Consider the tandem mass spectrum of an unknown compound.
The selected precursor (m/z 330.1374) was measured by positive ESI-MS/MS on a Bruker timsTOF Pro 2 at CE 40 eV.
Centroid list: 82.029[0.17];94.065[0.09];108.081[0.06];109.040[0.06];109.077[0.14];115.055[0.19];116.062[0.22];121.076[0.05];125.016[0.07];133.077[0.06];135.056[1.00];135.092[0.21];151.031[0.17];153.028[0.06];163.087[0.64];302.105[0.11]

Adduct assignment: [M+H]+
Neutral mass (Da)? 329.1295
Any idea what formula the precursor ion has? C18H21ClN3O+
What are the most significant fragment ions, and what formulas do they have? 163.087 C9H11N2O+, 151.031 C9H8Cl+, 135.092 C8H11N2+, 135.056 C7H7N2O+, 116.062 C9H8+, 115.055 C9H7+, 109.077 C6H9N2+, 82.029 C4H4NO+
Substructure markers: 125.016 = chlorobenzyl
Based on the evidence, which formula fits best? C18H20ClN3O
Annotated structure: Cn1cc(C(=O)NC2CC2c2ccc(Cl)cc2)c(C2CCC2)n1
